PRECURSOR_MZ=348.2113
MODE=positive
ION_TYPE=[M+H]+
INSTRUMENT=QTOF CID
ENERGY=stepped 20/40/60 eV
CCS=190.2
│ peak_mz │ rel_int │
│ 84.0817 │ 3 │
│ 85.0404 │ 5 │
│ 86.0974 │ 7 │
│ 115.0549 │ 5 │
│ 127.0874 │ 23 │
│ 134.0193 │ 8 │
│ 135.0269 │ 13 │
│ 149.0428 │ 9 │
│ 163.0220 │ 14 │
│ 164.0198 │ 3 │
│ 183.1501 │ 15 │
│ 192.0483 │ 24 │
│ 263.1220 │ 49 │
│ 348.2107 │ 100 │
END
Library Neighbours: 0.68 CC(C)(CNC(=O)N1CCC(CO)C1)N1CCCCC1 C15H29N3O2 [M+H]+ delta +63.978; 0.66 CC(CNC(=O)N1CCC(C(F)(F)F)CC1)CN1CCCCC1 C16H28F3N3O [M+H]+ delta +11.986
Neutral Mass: 347.2031
Candidate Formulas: C14H24F3N7 (-1.5 ppm), C19H29N3OS (+2.6 ppm), C17H31FNO3P (+4.2 ppm), C16H33N3OS2 (-7.1 ppm); 27 CHNOPSFCl formulas within 10 ppm
Formula: C19H29N3OS
Precursor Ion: C19H30N3OS+
Fragments: 263.1220 C14H19N2OS+, 192.0483 C10H10NOS+, 183.1501 C10H19N2O+, 163.0220 C9H7OS+, 127.0874 C6H11N2O+
Diagnostic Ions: 84.0817 = tetrahydropyridinium (piperidine type)
Smiles: C1CN(C(=O)NCC(C)(C)N2CCCCC2)CC=C1c1cccs1
